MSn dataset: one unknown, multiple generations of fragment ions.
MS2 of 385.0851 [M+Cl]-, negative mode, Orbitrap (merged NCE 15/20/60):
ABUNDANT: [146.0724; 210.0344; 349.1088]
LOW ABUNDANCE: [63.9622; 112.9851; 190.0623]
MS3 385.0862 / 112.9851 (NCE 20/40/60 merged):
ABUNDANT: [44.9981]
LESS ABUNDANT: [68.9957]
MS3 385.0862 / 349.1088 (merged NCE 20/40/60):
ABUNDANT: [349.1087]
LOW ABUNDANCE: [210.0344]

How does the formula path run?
C14H18ClN6O3S-, minus ClH gives C14H17N6O3S-
Molecular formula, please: C14H18N6O3S
Enter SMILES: COCCn1cc(NS(=O)(=O)c2cnc3c(c2)c(C)nn3C)cn1
